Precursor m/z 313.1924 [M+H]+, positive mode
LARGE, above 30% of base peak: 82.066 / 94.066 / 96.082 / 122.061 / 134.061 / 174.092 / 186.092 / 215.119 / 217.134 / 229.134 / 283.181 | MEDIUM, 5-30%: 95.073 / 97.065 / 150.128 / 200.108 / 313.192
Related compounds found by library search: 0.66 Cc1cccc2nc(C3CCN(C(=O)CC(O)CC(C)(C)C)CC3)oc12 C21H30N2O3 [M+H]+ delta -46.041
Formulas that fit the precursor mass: C9H25FN8OS (-1.5 ppm), C18H29ClO2 (-1.6 ppm), C12H24N8S (+2.1 ppm), C19H24N2O2 (+4.3 ppm), C24H24 (-8.6 ppm); 25 CHNOPSFCl formulas within 10 ppm
Elemental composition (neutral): C19H24N2O2
Annotate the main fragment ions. 174.092 C11H12NO+, 134.061 C8H8NO+, 82.066 C5H8N+
SMILES: Cc1cccc2nc(C3CCN(CC4=CCCOC4)CC3)oc12
Instrument: Bruker timsTOF Pro 2
CE: 40 eV
Collision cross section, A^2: 177.3
